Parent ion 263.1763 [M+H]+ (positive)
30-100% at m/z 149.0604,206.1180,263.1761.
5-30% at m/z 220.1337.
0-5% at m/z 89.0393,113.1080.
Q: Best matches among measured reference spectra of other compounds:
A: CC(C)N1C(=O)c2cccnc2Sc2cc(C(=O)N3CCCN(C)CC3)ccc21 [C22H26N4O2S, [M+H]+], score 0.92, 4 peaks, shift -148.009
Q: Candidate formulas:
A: C8H22N8S (+0.8 ppm), C12H23FN2O3 (-0.9 ppm), C15H22N2O2 (+3.4 ppm), C8H19FN8O (+9.3 ppm), C12H26N2O2S (-9.4 ppm); 8 CHNOPSFCl formulas within 10 ppm
Q: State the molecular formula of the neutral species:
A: C15H22N2O2
Q: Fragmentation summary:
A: 220.1337 C13H18NO2+, 206.1180 C12H16NO2+, 149.0604 C9H9O2+, 113.1080 C6H13N2+
Q: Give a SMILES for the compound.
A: COCc1ccc(C(=O)N2CCCN(C)CC2)cc1
Q: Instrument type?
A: Bruker timsTOF Pro 2
Q: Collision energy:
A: 20 eV
